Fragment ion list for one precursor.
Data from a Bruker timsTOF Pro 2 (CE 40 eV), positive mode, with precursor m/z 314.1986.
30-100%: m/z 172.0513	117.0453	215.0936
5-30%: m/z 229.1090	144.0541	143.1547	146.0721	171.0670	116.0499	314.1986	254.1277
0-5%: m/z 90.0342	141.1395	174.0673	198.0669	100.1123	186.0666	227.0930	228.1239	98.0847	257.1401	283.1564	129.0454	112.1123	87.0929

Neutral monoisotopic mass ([M+H]+): 314.1986 - 1.0073 = 313.1913 Da
15 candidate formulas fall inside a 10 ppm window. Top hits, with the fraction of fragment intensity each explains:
C9H25ClFN9 +2.5 ppm, 60%
C17H23N5O +3.4 ppm, 92%
C13H28FNO6 +4.0 ppm, 23%
C17H31NS2 +4.9 ppm, 20%
C9H27N7O3S +5.5 ppm, 30%
On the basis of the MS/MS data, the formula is C17H23N5O (+3.4 ppm; 9 rings and double bonds).
Fragment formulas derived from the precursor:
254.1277 C15H16N3O+, loss of C2H8N2
229.1090 C12H13N4O+, loss of C5H11N
215.0936 C11H11N4O+, loss of C6H13N
172.0513 C9H6N3O+, loss of C8H18N2
171.0670 C9H7N4+, loss of C8H17NO
146.0721 C8H8N3+, loss of C9H16N2O
143.1547 C8H19N2+, loss of C9H5N3O
Which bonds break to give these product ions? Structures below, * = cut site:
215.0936 *CCN(*)C(=O)c1nnc2ccccc2c1N
172.0513 *C(=O)c1nnc2ccccc2c1N
146.0721 *c1nnc2ccccc2c1N
143.1547 *N1CCN(C)CC1C(C)C
Compound: 3-[4-methyl-2-(propan-2-yl)piperazine-1-carbonyl]cinnolin-4-amine. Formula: C17H23N5O. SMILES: CC(C)C1CN(C)CCN1C(=O)c1nnc2ccccc2c1N.
